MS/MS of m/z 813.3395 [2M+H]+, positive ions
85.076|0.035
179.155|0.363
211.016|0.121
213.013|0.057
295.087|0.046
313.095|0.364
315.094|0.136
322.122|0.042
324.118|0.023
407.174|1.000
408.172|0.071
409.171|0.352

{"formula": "C21H27ClN2O4", "fragments": "407.174 C21H28ClN2O4+, 313.095 C14H18ClN2O4+, 211.016 C10H8ClO3+, 179.155 C11H19N2+, 85.076 C4H9N2+", "groups": "amide; benzene ring; piperazine; aryl chloride", "smiles": "C1N(C(=O)c2cc(Cl)c3c(c2)OCCCO3)CCN(C(C)=O)C12CCCCC2", "instrument": "Bruker timsTOF Pro 2", "collision_energy": "40 eV", "ccs": "284.1"}
